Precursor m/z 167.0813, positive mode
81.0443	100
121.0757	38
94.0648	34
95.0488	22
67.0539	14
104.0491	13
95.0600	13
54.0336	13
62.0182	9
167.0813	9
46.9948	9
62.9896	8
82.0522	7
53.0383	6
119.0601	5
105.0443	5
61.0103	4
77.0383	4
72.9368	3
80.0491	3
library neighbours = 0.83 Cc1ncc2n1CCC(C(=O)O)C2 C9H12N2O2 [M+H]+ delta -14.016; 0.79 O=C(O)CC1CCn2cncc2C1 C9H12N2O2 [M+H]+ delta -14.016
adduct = [M+H]+
neutral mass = 166.0742
candidate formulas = C8H10N2O2 (-1.2 ppm)
formula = C8H10N2O2
fragments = 121.0757 C7H9N2+, 104.0491 C7H6N+, 94.0648 C6H8N+, 81.0443 C4H5N2+, 67.0539 C5H7+
groups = carboxylic acid; imidazole
smiles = n12cncc1CC(C(=O)O)CC2
instrument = Orbitrap ID-X
collision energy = 60% (normalized)
